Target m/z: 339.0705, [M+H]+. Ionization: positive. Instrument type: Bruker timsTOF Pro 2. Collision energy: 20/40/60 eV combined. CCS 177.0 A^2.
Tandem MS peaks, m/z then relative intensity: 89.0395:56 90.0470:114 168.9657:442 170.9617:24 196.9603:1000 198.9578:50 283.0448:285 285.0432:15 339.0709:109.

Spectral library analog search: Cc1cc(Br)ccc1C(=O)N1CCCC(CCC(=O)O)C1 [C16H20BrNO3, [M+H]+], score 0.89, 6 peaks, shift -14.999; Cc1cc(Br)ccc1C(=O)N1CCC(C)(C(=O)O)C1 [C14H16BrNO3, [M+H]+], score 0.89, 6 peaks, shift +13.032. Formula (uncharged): C15H19BrN2O2. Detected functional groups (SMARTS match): amide; benzene ring; piperazine; aryl bromide. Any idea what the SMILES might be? N1(C(=O)c2cc(C)cc(Br)c2)CCN(C(=O)CC)CC1.
